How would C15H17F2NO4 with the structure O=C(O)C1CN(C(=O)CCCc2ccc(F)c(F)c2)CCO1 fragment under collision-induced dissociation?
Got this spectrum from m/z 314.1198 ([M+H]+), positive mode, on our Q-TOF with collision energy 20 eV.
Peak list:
132.066  100, 183.062  53, 314.120  48, 86.061  21, 268.115  15, 127.036  8, 165.052  6
